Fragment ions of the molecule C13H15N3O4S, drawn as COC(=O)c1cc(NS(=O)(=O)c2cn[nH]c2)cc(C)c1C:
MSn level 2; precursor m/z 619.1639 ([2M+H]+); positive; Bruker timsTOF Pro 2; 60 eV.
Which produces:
<masses>119.074 120.081 130.992 136.075 159.094 164.071 171.081 250.065 278.060</masses>
<heights>0.09 0.17 0.09 0.03 0.03 0.03 0.03 0.09 1.00</heights>
<annotation>"C8H9N+" "C8H10N+" "C3H3N2O2S+" "C8H10NO+" "" "C9H10NO2+" "" "C11H12N3O2S+" "C12H12N3O3S+"</annotation>
